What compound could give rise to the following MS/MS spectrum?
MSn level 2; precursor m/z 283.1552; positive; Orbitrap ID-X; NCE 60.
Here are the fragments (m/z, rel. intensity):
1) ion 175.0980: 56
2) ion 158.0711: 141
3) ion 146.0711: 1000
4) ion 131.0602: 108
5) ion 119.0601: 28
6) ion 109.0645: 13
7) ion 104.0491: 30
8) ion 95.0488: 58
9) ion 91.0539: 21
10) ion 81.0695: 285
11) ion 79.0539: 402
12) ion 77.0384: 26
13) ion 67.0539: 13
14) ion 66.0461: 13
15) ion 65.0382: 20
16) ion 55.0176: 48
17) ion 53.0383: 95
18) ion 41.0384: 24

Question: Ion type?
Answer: [M+H]+
Question: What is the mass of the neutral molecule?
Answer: 282.1481
Question: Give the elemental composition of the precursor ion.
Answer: C16H19N4O+
Question: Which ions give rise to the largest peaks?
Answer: 175.0980 C9H11N4+, 158.0711 C9H8N3+, 146.0711 C8H8N3+, 95.0488 C6H7O+, 81.0695 C6H9+, 79.0539 C6H7+, 55.0176 C3H3O+, 53.0383 C4H5+
Question: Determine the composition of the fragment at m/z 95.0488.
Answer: C6H7O+
Question: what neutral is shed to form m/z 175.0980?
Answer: C7H8O
Question: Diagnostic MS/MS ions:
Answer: 77.0384 = phenyl
Question: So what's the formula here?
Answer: C16H18N4O
Question: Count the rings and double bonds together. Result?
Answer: 10
Question: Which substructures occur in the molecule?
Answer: amide; benzene ring
Question: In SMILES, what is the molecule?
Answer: O=C(NCc1nncn1-c1ccccc1)C1CC12CCC2
